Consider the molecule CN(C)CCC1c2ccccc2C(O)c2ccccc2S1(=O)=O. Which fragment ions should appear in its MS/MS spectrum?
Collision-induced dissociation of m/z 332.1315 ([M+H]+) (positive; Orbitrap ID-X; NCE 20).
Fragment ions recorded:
High (> 30 %): 314.1213 [C18H20NO2S+], 332.1317 [C18H22NO3S+]
Mid (5–30 %): 58.0650 [C3H8N+], 205.1014 [C16H13+], 250.1591 [C18H20N+], 271.0791 [C16H15O2S+]
Low (≤ 5 %): 178.0780 [C14H10+], 179.0856 [C14H11+]
